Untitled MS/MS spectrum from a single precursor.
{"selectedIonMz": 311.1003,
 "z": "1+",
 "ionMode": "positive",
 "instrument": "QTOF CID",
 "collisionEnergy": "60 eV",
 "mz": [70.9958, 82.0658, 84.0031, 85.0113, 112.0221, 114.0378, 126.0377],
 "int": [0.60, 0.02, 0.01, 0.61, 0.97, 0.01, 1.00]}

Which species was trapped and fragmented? [M+H]+
Based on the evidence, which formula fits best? C13H18N4OS2
Structure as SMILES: C(C)(NC(=O)N(C)Cc1csc(C)n1)c1csc(C)n1
